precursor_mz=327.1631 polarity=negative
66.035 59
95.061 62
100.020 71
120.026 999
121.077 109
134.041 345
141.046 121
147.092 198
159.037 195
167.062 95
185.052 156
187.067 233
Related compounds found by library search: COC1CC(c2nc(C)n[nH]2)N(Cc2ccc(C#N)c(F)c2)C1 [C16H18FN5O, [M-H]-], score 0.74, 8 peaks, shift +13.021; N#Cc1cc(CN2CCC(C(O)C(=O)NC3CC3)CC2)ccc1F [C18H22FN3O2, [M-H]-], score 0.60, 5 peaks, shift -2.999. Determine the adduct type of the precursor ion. [M-H]-. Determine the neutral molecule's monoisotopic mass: 328.1699. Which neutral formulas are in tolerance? C18H21FN4O (+1.3 ppm), C15H22F2N4O2 (-2.2 ppm), C8H19F3N10O (+2.5 ppm), C16H26FN2O2P (-3.7 ppm), C16H31Cl2FO (-9.8 ppm); 40 CHNOPSFCl formulas within 10 ppm. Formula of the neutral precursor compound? C18H21FN4O. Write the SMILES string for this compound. COC1CC(c2nc(C)c(C)[nH]2)N(Cc2ccc(C#N)c(F)c2)C1. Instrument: Bruker timsTOF Pro 2. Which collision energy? 40 eV. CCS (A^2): 182.0.
